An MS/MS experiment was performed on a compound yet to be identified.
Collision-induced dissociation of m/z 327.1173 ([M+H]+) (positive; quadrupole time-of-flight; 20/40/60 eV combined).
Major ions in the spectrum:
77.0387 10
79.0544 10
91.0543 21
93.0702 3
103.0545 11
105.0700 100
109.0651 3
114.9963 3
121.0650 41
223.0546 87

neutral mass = 326.1089
precursor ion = C18H19N2O2S+
fragments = 121.0650 C8H9O+, 114.9963 C3H3N2OS+, 105.0700 C8H9+, 103.0545 C8H7+, 91.0543 C7H7+, 79.0544 C6H7+, 77.0387 C6H5+
diagnostic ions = 91.0543 = benzyl/tropylium; 77.0387 = phenyl
formula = C18H18N2O2S
rdbe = 11
groups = methoxy; thioether; benzene ring
smiles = COc1ccccc1Cc1nnc(SC(C)c2ccccc2)o1
